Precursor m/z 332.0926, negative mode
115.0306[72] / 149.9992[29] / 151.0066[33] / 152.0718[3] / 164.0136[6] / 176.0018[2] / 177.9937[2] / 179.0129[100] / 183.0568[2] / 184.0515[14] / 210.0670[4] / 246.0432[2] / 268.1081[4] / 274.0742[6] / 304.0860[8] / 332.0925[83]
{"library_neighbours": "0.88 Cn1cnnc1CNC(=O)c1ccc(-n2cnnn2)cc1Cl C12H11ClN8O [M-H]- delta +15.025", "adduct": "[M-H]-", "candidate_formulas": "C15H16ClN5O2 (+1.9 ppm), C21H16FNS (+3.4 ppm), C14H20ClNO6 (+5.9 ppm), C9H21Cl2N5O4 (+8.5 ppm); 73 CHNOPSFCl formulas within 10 ppm", "formula": "C15H16ClN5O2", "fragments": "179.0129 C7H4ClN4-", "groups": "amide, benzene ring, aryl chloride", "smiles": "c1nnnn1-c1ccc(C(=O)NC23CC2COC3(C)C)c(Cl)c1", "instrument": "Bruker timsTOF Pro 2", "collision_energy": "20/40/60 eV combined", "ccs": "178.8"}
